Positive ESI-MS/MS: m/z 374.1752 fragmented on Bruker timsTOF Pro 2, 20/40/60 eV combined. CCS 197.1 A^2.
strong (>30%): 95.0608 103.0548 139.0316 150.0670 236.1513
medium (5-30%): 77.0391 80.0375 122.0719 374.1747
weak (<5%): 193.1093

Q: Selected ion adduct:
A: [M+H]+
Q: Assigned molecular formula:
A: C19H24ClN5O
Q: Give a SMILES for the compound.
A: CC(c1ccc(Cl)cc1)N1CCN(C(=O)c2cnc(N(C)C)cn2)CC1
